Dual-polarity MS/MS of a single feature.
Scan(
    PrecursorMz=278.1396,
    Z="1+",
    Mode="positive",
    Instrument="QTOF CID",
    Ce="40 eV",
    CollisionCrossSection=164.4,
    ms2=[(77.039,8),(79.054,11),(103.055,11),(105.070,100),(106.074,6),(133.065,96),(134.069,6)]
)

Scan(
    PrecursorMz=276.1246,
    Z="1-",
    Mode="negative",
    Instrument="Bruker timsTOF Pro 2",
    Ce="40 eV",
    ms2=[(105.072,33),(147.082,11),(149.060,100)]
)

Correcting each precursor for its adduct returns 277.1323 from 278.1396 as [M+H]+; 277.1319 from 276.1246 as [M-H]-.
- Composition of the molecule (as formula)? C15H19NO4
- What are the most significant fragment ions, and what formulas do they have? from the [M+H]+ precursor, 133.065 C9H9O+; 105.070 C8H9+; 103.055 C8H7+; 79.054 C6H7+; 77.039 C6H5+
- Elucidated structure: Cc1cc(C)cc(C(=O)N2CCOC(CC(=O)O)C2)c1
